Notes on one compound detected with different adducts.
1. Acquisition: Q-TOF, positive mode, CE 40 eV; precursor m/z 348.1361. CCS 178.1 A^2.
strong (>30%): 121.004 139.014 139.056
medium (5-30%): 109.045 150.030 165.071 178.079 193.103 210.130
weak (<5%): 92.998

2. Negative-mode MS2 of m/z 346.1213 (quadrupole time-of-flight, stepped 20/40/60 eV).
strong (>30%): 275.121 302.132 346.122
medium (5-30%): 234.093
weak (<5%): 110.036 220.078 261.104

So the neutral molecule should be 347.1288 from 348.1361 as [M+H]+; 347.1286 from 346.1213 as [M-H]-.
Determine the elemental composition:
C17H18FN3O4
Write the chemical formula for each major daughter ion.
from the [M-H]- precursor, 302.132 C16H17FN3O2-; 234.093 C13H13FNO2-; 110.036 C4H4N3O-
Output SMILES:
COc1c(F)cccc1CC1CCCN1C(=O)c1cc(C(=O)O)[nH]n1
